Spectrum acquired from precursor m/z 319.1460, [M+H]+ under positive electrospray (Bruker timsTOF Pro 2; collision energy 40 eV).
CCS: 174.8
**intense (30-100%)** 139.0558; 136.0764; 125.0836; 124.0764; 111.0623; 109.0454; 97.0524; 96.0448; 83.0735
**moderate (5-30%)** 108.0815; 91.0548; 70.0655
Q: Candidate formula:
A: C17H19FN2O3
Q: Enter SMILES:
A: Cc1ccc(F)c(OCC(=O)N2CCCC2c2cc(C)no2)c1
